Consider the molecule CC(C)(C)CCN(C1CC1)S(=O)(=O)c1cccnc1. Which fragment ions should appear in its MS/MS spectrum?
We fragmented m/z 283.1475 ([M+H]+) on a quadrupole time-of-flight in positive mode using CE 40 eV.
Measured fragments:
<5%: 91.055, 93.058, 95.037, 105.058, 117.058, 124.022 [C6H6NS+], 133.076, 134.084, 170.028 [C7H8NO2S+], 199.054 [C8H11N2O2S+]
5-30%: 84.082 [C5H10N+], 96.045, 106.066, 118.066, 120.082, 140.144 [C9H18N+]
>30%: 79.043 [C5H5N+], 144.012 [C5H6NO2S+]
